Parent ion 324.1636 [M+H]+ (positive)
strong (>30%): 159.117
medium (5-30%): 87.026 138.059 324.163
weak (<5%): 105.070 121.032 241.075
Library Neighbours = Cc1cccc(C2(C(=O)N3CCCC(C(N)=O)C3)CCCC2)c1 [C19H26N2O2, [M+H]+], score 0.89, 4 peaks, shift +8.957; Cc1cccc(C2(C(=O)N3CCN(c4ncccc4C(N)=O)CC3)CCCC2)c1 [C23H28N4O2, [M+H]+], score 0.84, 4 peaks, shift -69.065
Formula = C17H25NO3S
Smiles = Cc1cccc(C2(C(=O)NCCCS(C)(=O)=O)CCCC2)c1
Instrument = Bruker timsTOF Pro 2
Collision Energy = 20 eV
Ccs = 175.1
